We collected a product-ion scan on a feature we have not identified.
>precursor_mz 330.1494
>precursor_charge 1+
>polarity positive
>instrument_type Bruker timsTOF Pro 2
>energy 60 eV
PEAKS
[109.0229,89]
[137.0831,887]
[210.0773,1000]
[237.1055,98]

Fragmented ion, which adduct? [M+H]+. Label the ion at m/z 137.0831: C6H9N4+. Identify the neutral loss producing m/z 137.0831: C9H11N3S. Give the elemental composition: C15H19N7S. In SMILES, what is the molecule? c12c(C)csc1ncnc2N1CCC(c2nc(=N)n(C)[nH]2)CC1.
